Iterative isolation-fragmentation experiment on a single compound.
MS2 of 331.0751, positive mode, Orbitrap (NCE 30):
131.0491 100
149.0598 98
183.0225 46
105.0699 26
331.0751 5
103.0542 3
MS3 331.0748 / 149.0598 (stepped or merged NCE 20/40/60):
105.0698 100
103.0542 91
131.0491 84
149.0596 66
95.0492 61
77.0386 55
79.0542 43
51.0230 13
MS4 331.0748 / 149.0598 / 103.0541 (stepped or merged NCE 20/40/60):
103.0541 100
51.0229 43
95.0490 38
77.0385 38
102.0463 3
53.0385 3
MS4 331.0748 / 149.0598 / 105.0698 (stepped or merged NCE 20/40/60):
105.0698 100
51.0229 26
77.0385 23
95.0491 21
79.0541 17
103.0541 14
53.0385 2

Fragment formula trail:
C16H15N2O4S+, minus C7H6N2O2S gives C9H9O2+, minus CH2O2 gives C8H7+
C16H15N2O4S+, minus C7H6N2O2S gives C9H9O2+, minus CO2 gives C8H9+
1. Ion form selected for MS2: [M+H]+
2. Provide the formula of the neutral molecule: C16H14N2O4S
3. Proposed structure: N#Cc1ccccc1S(=O)(=O)NCCc1cccc(C(=O)O)c1
